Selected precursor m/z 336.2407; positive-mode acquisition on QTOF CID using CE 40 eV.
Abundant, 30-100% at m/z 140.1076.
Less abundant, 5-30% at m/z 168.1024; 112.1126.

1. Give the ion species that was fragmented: [M+H]+
2. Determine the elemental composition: C17H29N5O2
3. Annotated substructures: amide; lactam; tertiary amine; pyrazole
4. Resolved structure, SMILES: CN(C)C(CNC(=O)CN1CCCCCCC1=O)c1cnn(C)c1
5. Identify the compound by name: N-[2-(dimethylamino)-2-(1-methyl-1H-pyrazol-4-yl)ethyl]-2-(2-oxoazocan-1-yl)acetamide
